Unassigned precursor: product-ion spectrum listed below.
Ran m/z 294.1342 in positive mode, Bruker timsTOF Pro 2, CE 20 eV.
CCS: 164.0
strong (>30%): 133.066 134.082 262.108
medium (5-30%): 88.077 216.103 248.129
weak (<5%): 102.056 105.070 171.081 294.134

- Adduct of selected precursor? [M+H]+
- From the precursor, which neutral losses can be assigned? CH4O (methanol) to 262.108, CH2O2 (formic acid (or H2O + CO)) to 248.129
- From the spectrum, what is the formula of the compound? C15H19NO5
- Connectivity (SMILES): COCCC(NC(=O)C1CCOc2ccccc21)C(=O)O
